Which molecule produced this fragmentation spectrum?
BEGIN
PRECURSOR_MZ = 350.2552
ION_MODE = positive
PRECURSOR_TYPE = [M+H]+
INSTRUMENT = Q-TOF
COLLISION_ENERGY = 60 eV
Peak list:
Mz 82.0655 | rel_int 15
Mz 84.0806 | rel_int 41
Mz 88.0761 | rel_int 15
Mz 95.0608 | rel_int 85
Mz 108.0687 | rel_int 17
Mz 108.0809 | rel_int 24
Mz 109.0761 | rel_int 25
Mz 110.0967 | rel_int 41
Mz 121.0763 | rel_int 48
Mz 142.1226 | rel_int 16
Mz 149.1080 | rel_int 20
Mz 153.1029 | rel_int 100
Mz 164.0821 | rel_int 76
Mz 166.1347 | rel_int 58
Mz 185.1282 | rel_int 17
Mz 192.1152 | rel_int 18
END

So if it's [M+H]+, the molecule itself is 350.2552 - 1.0073 = 349.2479 Da.
With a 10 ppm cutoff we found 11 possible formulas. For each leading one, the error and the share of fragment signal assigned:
C18H31N5O2 +0.4 ppm, 100%
C16H30F3N5 +7.4 ppm, 84%
C13H29F2N9 -9.9 ppm, 84%
Discriminating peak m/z 192.1152: C18H31N5O2 explains as C10H14N3O+; C16H30F3N5 has no candidate.
Looks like C18H31N5O2 is the answer: fragments fit, +0.4 ppm, RDBE 6.
Assign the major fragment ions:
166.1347 C9H16N3+, loss of C9H16N2O2
164.0821 C8H10N3O+, loss of C10H22N2O
153.1029 C8H13N2O+, loss of C10H19N3O
121.0763 C7H9N2+, loss of C11H23N3O2
110.0967 C7H12N+, loss of C11H20N4O2
109.0761 C6H9N2+, loss of C12H23N3O2
108.0809 C7H10N+, loss of C11H22N4O2
95.0608 C5H7N2+, loss of C13H25N3O2
84.0806 C5H10N+, loss of C13H22N4O2; tetrahydropyridinium (piperidine type)
Annotation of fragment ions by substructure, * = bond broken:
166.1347 *N1CCC(c2cncn2C)CC1
153.1029 *CCN1CCC(NC(*)=O)CC1
110.0967 *CCN1CCC(*)CC1
108.0809 *CCN1CCC(*)CC1
Hence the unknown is COCCN1CCC(NC(=O)N2CCC(c3cncn3C)CC2)CC1, corresponding to C18H31N5O2.
